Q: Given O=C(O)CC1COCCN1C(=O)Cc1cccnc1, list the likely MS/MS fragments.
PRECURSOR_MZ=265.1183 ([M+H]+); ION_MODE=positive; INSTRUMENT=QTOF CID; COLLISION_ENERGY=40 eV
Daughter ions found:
86.061/0.63 92.050/0.62 93.058/0.49 120.045/1.00 130.049/0.02 138.055/0.21 146.082/0.04 163.087/0.05
